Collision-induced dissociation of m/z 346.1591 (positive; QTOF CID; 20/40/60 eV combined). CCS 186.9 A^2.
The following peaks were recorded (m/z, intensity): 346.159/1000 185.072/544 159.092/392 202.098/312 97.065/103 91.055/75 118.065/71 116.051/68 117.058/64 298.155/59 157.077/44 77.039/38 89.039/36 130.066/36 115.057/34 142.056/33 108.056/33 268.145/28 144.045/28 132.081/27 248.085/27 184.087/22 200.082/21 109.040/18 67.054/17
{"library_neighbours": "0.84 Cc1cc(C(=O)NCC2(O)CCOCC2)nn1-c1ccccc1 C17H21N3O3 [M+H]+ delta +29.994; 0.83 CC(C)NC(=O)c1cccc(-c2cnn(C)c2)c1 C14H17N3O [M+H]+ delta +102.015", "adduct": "[M+H]+", "formula": "C18H23N3O2S", "diagnostic_ions": "77.039 = phenyl", "smiles": "CSC1(CNC(=O)c2cc(C)n(-c3ccccc3)n2)CCOCC1", "name": "5-methyl-N-{[4-(methylsulfanyl)oxan-4-yl]methyl}-1-phenyl-1H-pyrazole-3-carboxamide"}
